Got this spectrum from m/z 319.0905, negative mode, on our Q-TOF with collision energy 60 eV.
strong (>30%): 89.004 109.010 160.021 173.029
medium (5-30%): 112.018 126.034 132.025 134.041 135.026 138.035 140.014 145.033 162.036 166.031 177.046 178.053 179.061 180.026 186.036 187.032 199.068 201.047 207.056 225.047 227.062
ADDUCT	[M-H]-
NEUTRAL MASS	320.0972
FRAGMENTS	126.034 C9H4N-, 109.010 C6H2FO-, 89.004 C6HO-
FORMULA	C16H14F2N2O3
RDBE	10
GROUPS	carboxylic acid, phenol, benzene ring, pyrimidine, aryl fluoride
SMILES	C(=Cc1c(F)ccc(O)c1F)c1ncc(C(=O)O)c(C(C)C)n1
